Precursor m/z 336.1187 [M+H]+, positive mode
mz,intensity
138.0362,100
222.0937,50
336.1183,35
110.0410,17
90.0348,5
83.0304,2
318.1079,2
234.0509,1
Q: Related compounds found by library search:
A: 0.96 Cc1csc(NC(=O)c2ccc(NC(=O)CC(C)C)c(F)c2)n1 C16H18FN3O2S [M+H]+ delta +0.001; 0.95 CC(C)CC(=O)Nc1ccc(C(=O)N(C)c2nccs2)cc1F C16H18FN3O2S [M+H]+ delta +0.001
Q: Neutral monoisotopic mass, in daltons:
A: 335.1104
Q: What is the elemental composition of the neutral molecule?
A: C16H18FN3O2S
Q: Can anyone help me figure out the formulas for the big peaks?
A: 110.0410 C6H5FN+
Q: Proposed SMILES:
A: Cc1cnc(NC(=O)c2ccc(NC(=O)CC(C)C)c(F)c2)s1
Q: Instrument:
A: Bruker timsTOF Pro 2
Q: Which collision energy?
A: stepped 20/40/60 eV
Q: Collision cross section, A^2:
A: 187.7
